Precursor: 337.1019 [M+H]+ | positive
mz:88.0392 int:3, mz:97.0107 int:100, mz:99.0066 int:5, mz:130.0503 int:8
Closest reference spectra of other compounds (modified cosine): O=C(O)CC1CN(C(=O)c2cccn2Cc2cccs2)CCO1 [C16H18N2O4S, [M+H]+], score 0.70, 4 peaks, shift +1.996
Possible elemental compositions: C16H17FN2O3S (+0.7 ppm), C14H19F3N2S2 (+1.3 ppm), C11H20F4N2OS2 (-2.1 ppm), C9H14F2N8O2S (+5.3 ppm); 91 CHNOPSFCl formulas within 10 ppm
Formula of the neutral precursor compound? C16H17FN2O3S
Total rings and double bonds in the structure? 9
Which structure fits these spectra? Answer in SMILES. COC(=O)NCCC(=O)N(Cc1cccs1)c1ccc(F)cc1
Which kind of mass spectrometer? Bruker timsTOF Pro 2
CE: 20 eV
Collision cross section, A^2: 173.5
